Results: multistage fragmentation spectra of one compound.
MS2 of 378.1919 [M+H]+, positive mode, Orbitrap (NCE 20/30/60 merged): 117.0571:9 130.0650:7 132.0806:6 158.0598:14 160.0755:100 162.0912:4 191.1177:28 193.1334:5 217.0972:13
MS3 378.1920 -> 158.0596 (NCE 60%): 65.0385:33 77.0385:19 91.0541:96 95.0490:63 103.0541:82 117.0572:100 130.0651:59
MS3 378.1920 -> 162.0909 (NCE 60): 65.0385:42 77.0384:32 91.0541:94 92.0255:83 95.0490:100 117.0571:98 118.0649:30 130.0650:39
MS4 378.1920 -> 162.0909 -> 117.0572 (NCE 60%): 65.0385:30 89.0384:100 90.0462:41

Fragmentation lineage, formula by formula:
C21H24N5O2+ -(C11H16N4O)-> C10H8NO+
C21H24N5O2+ -(C11H12N4O)-> C10H12NO+ -(C2H5O)-> C8H7N+
FORMULA: C21H23N5O2
SMILES: COc1cccc(N2CCN(C(=O)c3cn(-c4ccc(C)cc4)nn3)CC2)c1
NAME: 1-(3-methoxyphenyl)-4-[1-(4-methylphenyl)-1H-1,2,3-triazole-4-carbonyl]piperazine
